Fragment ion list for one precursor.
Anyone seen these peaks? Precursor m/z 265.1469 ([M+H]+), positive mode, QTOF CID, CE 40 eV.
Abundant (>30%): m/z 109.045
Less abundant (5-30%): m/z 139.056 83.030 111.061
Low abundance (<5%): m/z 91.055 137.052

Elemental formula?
C13H17FN4O
Predicted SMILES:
COc1ccc(F)cc1CNc1nnc(C(C)C)[nH]1
